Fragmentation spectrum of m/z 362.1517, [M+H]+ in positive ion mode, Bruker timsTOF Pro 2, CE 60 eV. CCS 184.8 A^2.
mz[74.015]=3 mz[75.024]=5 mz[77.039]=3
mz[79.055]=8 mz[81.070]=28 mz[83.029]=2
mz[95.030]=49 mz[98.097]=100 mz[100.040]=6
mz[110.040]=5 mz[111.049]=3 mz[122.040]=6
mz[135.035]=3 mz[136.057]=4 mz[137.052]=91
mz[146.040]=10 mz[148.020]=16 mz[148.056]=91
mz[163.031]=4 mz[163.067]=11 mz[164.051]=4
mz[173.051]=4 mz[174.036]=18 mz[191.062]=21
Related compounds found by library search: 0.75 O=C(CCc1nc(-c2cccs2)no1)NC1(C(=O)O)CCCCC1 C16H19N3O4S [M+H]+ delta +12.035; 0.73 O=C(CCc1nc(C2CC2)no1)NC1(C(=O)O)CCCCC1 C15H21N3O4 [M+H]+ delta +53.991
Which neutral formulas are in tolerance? C18H20FN3O4 (+1.8 ppm), C14H25ClN5O2P (+2.7 ppm), C13H21ClFN7O2 (+4.1 ppm), C12H21FN7O3P (+4.6 ppm); 79 CHNOPSFCl formulas within 10 ppm
Give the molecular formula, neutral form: C18H20FN3O4
Give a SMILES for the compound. O=C(CCc1nc(-c2ccc(F)cc2)no1)NC1(C(=O)O)CCCCC1
